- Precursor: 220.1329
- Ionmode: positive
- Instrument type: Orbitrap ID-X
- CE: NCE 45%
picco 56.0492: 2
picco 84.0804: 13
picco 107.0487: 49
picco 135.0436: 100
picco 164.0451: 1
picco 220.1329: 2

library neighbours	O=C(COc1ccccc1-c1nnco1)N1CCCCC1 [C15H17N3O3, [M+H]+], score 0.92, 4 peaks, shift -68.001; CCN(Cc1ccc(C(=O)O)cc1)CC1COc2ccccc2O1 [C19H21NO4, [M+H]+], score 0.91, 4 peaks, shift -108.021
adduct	[M+H]+
neutral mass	219.1259
candidate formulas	C13H17NO2 (-1.4 ppm), C8H18ClN5 (+2.5 ppm), C6H17N7S (-4.5 ppm)
formula	C13H17NO2
neutral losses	C5H11N (piperidine) to 135.0436
diagnostic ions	84.0804 = tetrahydropyridinium (piperidine type)
smiles	O=C(O)c1ccc(CN2CCCCC2)cc1
